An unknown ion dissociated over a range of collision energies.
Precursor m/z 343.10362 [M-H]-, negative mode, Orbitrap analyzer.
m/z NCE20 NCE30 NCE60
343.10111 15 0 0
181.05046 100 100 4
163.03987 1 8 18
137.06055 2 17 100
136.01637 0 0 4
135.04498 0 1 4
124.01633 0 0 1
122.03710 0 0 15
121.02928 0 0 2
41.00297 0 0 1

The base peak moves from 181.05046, C9H9O4-, at the lowest energy to 137.06055, C8H9O2-, at the highest.
- Fragment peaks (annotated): 181.05046 C9H9O4-; 163.03987 C9H7O3-; 137.06055 C8H9O2-; 122.03710 C7H6O2-
- Which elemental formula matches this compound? C15H20O9
- Chemical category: Organic oxygen compounds > Organooxygen compounds > Carbohydrates and carbohydrate conjugates
- Deduced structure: OC1C(CO)OC(Oc2c(O)cccc2CCC(=O)O)C(O)C1O
